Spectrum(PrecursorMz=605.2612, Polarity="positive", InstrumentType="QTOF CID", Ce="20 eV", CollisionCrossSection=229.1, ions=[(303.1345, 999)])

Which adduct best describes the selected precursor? [2M+H]+. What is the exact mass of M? 302.1267. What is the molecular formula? C16H18N2O4. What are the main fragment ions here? 303.1345 C16H19N2O4+.
